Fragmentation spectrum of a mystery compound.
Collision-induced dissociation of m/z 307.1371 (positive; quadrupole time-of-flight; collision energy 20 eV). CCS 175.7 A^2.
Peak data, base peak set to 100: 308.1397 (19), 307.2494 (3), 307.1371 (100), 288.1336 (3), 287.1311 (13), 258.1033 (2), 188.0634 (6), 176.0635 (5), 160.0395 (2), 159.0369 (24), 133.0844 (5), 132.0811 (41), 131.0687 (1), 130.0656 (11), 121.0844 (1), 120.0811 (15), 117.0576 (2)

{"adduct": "[M+H]+", "neutral_mass": "306.1292", "precursor_ion": "C15H17F2N4O+", "fragments": "159.0369 C6H5F2N2O+; 132.0811 C9H10N+; 120.0811 C8H10N+", "formula": "C15H16F2N4O", "rdbe": "9", "groups": "amide; pyridine; pyrazole", "smiles": "Cn1nc(C(=O)NCC2CC2c2cccnc2)cc1C(F)F"}
